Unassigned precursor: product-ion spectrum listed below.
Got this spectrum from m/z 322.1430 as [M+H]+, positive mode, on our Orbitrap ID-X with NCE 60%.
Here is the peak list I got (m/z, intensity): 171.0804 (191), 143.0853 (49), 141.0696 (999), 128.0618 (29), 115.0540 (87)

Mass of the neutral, [M+H]+ basis: 322.1430 - 1.0073 = 321.1357 Da
21 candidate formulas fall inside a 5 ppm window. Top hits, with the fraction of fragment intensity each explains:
C15H20ClN5O +0.3 ppm, 100%
C14H20N5O2P +0.8 ppm, 100%
C20H19NO3 -2.4 ppm, 100%
C13H16FN7O2 +2.4 ppm, 100%
C13H19N7OS -4.5 ppm, 100%
Parsimony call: C20H19NO3 (-2.4 ppm, RDBE 12) beats C15H20ClN5O, which covers the fragments equally but needs more heteroatom kinds.
Fragments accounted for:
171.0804 C12H11O+, loss of C8H9NO2
143.0853 C11H11+, loss of C9H9NO3
141.0696 C11H9+, loss of C9H11NO3
115.0540 C9H7+, loss of C11H13NO3
Pieces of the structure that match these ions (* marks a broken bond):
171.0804 *Cc1c(OC)ccc2ccccc12
143.0853 *Cc1c(*)ccc2ccccc12
141.0696 *Cc1c(*)ccc2ccccc12
Final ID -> COc1ccc2ccccc2c1CNCc1ccc2c(c1)OCO2 | C20H19NO3
